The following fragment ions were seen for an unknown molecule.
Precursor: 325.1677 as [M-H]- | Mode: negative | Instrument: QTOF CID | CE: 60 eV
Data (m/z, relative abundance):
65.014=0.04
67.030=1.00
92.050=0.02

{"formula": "C18H22N4O2", "groups": "amide; benzene ring; pyrazole", "name": "2-(cyclopentylformamido)-N-{4-[(1H-pyrazol-1-yl)methyl]phenyl}acetamide", "smiles": "O=C(CNC(=O)C1CCCC1)Nc1ccc(Cn2cccn2)cc1"}
